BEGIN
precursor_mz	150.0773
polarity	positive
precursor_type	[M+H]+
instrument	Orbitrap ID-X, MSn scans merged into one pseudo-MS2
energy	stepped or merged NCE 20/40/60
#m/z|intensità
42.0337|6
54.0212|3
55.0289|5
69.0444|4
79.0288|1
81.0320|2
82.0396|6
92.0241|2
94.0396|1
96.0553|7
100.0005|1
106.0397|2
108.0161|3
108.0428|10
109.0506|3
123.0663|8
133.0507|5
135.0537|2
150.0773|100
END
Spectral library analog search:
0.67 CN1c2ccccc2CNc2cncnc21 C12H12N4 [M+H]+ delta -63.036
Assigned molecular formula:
C6H7N5
Key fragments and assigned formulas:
133.0507 C6H5N4+
In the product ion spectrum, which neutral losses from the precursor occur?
H3N (ammonia) to 133.0507
Chemical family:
Organoheterocyclic compounds / Imidazopyrimidines
How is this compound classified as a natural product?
Alkaloids > Histidine alkaloids
Structure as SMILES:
Cn1cnc(=N)c2[nH]cnc21
Identified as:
3-Methyladenine
It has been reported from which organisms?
Spongosorites genitrix
